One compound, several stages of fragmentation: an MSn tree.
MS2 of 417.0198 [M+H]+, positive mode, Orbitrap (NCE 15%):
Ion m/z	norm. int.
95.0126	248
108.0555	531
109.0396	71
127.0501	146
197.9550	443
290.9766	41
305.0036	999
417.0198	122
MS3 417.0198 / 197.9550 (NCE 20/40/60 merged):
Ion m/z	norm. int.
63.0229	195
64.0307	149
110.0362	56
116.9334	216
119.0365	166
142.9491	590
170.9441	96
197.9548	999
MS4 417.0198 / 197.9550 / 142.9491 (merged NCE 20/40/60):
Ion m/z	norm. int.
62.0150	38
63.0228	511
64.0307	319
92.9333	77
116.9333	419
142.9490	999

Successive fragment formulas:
C17H14BrN4O4+, minus C10H9N3O3 gives C7H5BrNO+, minus C2HNO gives C5H4Br+
- Suggest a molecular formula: C17H13BrN4O4
- Give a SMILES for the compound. c1c(Br)ccc(OC(=O)c2ccco2)c1C=NNC(=O)c1cc(C)[nH]n1
